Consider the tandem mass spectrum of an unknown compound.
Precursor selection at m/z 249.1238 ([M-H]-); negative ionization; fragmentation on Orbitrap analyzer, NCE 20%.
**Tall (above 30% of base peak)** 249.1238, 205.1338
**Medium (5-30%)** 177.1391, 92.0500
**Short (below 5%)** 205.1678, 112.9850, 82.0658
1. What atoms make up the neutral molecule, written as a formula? C13H18N2O3
2. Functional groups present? carboxylic acid, amide, pyridine
3. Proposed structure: Cc1cccnc1C(=O)NC(CC(C)C)C(=O)O
